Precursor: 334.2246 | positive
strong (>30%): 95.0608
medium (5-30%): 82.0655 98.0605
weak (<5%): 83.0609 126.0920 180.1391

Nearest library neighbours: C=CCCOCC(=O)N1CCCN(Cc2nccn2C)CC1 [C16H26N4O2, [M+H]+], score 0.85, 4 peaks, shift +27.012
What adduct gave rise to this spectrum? [M+H]+
Molecular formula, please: C17H27N5O2
Proposed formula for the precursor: C17H28N5O2+
Major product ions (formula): 98.0605 C5H8NO+, 95.0608 C5H7N2+, 82.0655 C5H8N+
Give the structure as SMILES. Cn1cc(CNC(=O)N2CCC(CC(=O)N3CCCC3)CC2)cn1
Instrument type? Bruker timsTOF Pro 2
Energy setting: 60 eV
CCS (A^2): 177.3
